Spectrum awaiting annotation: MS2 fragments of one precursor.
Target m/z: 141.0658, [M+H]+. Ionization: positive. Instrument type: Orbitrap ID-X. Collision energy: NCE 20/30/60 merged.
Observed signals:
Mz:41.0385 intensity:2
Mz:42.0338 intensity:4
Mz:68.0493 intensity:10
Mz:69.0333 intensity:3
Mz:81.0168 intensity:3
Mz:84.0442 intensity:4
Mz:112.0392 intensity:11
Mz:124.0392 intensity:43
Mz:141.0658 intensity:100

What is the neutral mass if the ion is [M+H]+? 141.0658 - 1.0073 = 140.0585 Da.
At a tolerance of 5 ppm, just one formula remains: C6H8N2O2, with -0.4 ppm error and an RDBE of 4.
Peak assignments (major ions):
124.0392 C6H6NO2+, loss of ammonia (H3N)
112.0392 C5H6NO2+, loss of CH3N
84.0442 C4H6NO+, loss of C2H3NO
68.0493 C4H6N+, loss of C2H3NO2
42.0338 C2H4N+, loss of C4H5NO2
Substructure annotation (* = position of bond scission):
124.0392 *CCc1c(C*)o[nH]c1=O
We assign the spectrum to gaboxadol, formula C6H8N2O2, SMILES c12o[nH]c(=O)c1CCNC2.
What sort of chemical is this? Organic nitrogen compounds > Organonitrogen compounds > Amines
